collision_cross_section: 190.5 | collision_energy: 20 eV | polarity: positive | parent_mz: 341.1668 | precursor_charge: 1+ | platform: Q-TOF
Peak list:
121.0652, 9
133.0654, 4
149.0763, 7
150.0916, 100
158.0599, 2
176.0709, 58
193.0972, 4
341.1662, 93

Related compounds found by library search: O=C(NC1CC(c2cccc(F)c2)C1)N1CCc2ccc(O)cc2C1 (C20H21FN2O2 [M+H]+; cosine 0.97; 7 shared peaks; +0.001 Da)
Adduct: [M+H]+
Chemical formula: C20H21FN2O2
What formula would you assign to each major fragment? 193.0972 C10H13N2O2+, 176.0709 C10H10NO2+, 150.0916 C9H12NO+, 149.0763 C10H10F+, 121.0652 C8H9O+
What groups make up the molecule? phenol, urea, benzene ring, aryl fluoride
Report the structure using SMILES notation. O=C(NC1CC(c2ccccc2F)C1)N1CCc2ccc(O)cc2C1
